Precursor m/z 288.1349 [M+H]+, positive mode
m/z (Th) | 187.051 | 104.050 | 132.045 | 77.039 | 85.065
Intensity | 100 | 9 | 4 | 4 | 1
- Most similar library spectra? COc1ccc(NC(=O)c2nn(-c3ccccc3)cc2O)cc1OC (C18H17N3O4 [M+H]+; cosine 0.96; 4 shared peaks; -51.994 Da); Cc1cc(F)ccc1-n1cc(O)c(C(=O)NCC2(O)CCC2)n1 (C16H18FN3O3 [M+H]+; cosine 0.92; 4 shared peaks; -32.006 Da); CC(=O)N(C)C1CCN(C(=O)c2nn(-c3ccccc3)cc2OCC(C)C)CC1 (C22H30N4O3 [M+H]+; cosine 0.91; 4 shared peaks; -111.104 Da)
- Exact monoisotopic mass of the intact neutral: 287.1270
- Formula: C15H17N3O3
- Putative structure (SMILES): O=C(NCC1CCCO1)c1nn(-c2ccccc2)cc1O
- Instrument: Bruker timsTOF Pro 2
- Which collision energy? 40 eV
- CCS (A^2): 169.7
